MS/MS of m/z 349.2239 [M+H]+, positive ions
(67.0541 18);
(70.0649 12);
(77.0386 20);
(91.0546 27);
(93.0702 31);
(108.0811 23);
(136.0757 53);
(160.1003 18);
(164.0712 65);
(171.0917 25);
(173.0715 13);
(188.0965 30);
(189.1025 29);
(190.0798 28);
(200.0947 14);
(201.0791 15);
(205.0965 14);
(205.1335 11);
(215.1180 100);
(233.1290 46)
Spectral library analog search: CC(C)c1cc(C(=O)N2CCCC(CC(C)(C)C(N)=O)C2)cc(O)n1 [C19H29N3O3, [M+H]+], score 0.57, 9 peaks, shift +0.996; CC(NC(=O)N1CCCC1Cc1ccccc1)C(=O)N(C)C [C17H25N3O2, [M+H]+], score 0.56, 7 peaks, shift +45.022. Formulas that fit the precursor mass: C18H28N4O3 (+1.4 ppm), C18H36O2S2 (+2.7 ppm), C16H25FN8 (-5.7 ppm), C15H32N4O3S (-8.3 ppm); 21 CHNOPSFCl formulas within 10 ppm. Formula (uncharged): C18H28N4O3. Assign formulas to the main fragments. 233.1290 C13H17N2O2+, 215.1180 C13H15N2O+, 188.0965 C11H12N2O+, 164.0712 C9H10NO2+, 136.0757 C8H10NO+. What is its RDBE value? 7. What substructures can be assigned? amide, tertiary amine, pyridine. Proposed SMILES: CCNC(=O)CN1CCCN(C(=O)c2cc(O)nc(C(C)C)c2)CC1. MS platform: Bruker timsTOF Pro 2. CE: 60 eV. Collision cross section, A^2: 186.4.
